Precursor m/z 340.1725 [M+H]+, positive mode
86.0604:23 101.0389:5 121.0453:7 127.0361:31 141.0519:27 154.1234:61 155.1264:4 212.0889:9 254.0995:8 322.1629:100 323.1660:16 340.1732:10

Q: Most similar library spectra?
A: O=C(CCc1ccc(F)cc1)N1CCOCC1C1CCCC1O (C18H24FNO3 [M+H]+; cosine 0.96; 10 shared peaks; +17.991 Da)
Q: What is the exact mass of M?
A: 339.1646
Q: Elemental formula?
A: C18H23F2NO3
Q: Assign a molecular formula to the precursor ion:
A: C18H24F2NO3+
Q: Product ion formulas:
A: 322.1629 C18H22F2NO2+; 254.0995 C13H14F2NO2+; 212.0889 C11H12F2NO+; 154.1234 C9H16NO+; 141.0519 C8H7F2+; 127.0361 C7H5F2+; 121.0453 C8H6F+; 86.0604 C4H8NO+
Q: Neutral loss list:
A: H2O (water) to 322.1629
Q: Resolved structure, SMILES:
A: O=C(CCc1ccc(F)cc1F)N1CCOCC1C1CCCC1O
Q: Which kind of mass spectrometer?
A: Bruker timsTOF Pro 2
Q: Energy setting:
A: 20/40/60 eV combined
Q: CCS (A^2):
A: 171.9
